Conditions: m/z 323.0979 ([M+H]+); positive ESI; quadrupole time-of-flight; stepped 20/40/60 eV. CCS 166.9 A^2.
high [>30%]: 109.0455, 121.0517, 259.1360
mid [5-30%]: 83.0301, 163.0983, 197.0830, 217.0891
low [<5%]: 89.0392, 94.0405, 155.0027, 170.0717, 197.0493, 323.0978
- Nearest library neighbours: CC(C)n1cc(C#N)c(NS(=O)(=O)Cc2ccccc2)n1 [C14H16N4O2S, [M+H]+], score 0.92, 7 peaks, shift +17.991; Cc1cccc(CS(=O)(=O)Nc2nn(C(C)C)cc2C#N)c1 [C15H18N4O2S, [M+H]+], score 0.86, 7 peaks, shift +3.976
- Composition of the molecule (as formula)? C14H15FN4O2S
- Product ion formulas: 197.0493 C7H9N4OS+; 109.0455 C7H6F+
- What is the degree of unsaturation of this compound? 9
- What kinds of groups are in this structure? nitrile, sulfonamide, benzene ring, pyrazole, aryl fluoride
- Suggested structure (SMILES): CC(C)n1cc(C#N)c(NS(=O)(=O)Cc2ccccc2F)n1
